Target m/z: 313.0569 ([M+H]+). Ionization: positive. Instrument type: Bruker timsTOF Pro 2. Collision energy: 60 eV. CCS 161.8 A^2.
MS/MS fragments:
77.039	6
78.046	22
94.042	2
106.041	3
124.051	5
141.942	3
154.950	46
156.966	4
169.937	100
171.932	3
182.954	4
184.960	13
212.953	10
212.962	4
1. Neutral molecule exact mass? 312.0473
2. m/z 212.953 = C8H6BrO2+
3. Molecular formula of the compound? C13H17BrN2O2
4. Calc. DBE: 6
5. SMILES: COc1ccc(Br)c(C(=O)N2CCC(CN)C2)c1
